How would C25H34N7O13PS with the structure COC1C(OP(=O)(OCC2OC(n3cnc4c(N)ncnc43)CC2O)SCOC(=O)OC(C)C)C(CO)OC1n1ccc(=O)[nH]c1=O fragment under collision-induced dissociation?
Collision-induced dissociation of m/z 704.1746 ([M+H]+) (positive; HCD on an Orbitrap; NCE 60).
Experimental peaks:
53.0384=8 C4H5+
69.0332=5 C4H5O+
81.0333=58 C5H5O+
112.9996=11
119.0352=3 C5H3N4+
136.0617=100 C5H6N5+
137.0459=5
